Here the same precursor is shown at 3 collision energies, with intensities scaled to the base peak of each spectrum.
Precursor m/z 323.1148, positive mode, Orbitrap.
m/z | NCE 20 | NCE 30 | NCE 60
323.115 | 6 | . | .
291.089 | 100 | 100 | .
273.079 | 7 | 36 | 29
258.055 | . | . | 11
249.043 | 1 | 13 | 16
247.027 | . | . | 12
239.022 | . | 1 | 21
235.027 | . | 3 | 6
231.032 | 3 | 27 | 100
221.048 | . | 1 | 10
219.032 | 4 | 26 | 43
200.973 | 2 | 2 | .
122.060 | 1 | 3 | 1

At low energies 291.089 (C15H16ClN2O2+) dominates the spectrum; 231.032 (C12H8ClN2O+) does so at high energies.
Adduct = [M+H]+
Fragments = 291.089 C15H16ClN2O2+; 273.079 C15H14ClN2O+; 258.055 C14H11ClN2O+; 249.043 C12H10ClN2O2+; 247.027 C12H8ClN2O2+; 239.022 C10H8ClN2O3+; 231.032 C12H8ClN2O+; 219.032 C11H8ClN2O+
Formula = C16H19ClN2O3
Name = METHYL 8-CHLORO-4-[(3-METHYLBUTYL)AMINO]-2-OXO-1,2-DIHYDROQUINOLINE-3-CARBOXYLATE
Smiles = COC(=O)c1c(NCCC(C)C)c2cccc(Cl)c2[nH]c1=O
